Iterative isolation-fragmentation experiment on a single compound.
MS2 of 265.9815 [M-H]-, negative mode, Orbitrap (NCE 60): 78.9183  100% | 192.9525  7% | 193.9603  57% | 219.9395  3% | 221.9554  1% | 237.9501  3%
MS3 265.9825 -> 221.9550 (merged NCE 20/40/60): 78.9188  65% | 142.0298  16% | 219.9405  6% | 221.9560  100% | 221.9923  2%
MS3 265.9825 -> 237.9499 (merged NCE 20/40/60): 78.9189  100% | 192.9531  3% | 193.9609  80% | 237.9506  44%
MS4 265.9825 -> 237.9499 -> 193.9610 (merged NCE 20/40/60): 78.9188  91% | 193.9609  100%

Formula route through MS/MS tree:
C11H9BrNO2- -(C2H4O)-> C9H5BrNO-
C11H9BrNO2- -(C2H4)-> C9H5BrNO2- -(CO2)-> C8H5BrN-
1. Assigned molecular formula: C11H10BrNO2
2. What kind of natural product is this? Alkaloids; Tryptophan alkaloids
3. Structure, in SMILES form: C(=O)(OCC)c1c[nH]c2cc(Br)ccc12
4. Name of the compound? ethyl 6-bromo-1H-indole-3-carboxylate
5. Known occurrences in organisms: Iotrochota purpurea
